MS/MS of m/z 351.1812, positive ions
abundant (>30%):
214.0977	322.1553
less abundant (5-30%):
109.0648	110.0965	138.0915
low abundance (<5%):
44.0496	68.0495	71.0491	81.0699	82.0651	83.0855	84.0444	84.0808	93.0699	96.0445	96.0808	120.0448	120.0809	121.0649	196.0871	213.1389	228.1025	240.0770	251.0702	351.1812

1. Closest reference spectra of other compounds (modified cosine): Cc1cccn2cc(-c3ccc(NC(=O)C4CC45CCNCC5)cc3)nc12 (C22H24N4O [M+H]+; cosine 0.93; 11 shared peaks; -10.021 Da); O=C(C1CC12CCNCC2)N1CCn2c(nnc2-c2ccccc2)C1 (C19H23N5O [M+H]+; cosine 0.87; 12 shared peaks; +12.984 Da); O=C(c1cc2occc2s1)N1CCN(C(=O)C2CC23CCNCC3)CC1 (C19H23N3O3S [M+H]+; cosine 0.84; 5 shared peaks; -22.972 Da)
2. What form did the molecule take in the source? [M+H]+
3. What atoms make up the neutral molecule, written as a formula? C20H22N4O2
4. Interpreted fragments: 322.1553 C19H20N3O2+; 214.0977 C12H12N3O+; 138.0915 C8H12NO+; 110.0965 C7H12N+; 109.0648 C7H9O+
5. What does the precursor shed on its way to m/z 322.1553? CH3N
6. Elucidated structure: c1cc(NC(=O)C2CC23CCNCC3)ccc1C(=O)Nc1cccnc1
7. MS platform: Orbitrap ID-X
8. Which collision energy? NCE 30
